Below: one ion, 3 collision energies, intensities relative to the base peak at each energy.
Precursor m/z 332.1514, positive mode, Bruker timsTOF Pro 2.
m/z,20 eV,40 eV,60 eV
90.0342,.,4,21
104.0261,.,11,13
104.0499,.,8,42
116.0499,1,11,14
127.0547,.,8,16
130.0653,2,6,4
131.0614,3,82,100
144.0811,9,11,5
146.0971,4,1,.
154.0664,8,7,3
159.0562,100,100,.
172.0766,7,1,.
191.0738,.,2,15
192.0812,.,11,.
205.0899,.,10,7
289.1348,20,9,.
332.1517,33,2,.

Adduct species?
[M+H]+
Proposed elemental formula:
C19H17N5O
Structure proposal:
Cc1nnnn1-c1ccc(C(=O)N2CC3(CC3)c3ccccc32)cc1
